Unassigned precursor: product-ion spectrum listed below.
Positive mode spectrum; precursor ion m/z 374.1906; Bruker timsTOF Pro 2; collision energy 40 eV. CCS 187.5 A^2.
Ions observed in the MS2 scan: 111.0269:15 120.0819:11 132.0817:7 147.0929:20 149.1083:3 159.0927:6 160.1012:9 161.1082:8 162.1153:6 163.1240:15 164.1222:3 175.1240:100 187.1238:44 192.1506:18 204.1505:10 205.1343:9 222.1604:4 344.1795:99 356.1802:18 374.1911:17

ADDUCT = [M+H]+
FORMULA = C20H27N3O2S
SMILES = CCn1cnc2c1CCN(C(=O)CCc1ccc(C)s1)C21CCOCC1
